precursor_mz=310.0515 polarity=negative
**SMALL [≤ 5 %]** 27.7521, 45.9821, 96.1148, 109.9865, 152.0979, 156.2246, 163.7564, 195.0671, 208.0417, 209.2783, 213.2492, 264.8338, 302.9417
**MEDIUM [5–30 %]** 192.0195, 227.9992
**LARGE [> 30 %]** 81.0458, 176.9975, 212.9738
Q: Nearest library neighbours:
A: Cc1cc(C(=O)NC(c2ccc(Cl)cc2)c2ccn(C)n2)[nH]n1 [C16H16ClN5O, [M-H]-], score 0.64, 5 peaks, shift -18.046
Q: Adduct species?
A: [M-H]-
Q: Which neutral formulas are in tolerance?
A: C14H15Cl2N3O (-1.4 ppm), C9H15Cl2F4N3 (+2.8 ppm), C18H6FN5 (-6.3 ppm), C6H13ClF3N5O4 (-6.6 ppm); 66 CHNOPSFCl formulas within 10 ppm
Q: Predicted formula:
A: C14H15Cl2N3O
Q: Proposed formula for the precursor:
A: C14H14Cl2N3O-
Q: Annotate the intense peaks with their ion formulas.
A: 227.9992 C10H8Cl2NO-; 212.9738 C9H5Cl2NO-; 81.0458 C4H5N2-
Q: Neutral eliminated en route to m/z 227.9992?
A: C4H6N2
Q: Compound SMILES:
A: Cn1nccc1C(=O)NC(C)(C)c1ccc(Cl)c(Cl)c1
Q: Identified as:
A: N-[2-(3,4-dichlorophenyl)propan-2-yl]-1-methyl-1H-pyrazole-5-carboxamide
Q: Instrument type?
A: Bruker timsTOF Pro 2
Q: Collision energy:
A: 40 eV
Q: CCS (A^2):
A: 171.8
